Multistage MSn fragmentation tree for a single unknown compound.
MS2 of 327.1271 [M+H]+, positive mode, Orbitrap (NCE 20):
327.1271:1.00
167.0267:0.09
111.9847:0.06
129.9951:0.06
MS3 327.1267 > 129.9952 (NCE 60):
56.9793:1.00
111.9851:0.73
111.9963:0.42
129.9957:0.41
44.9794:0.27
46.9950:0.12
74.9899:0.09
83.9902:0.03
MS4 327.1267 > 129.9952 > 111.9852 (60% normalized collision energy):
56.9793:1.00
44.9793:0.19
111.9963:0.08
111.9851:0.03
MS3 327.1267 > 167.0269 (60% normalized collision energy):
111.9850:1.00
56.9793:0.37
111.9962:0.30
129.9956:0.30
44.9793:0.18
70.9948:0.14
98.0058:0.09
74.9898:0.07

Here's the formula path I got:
C17H19N4OS+ -(C10H12N2)-> C7H7N2OS+
Based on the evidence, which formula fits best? C17H18N4OS
Structure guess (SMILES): CC(C)c1nc2ccccc2n1C1CN(C(=O)c2cscn2)C1
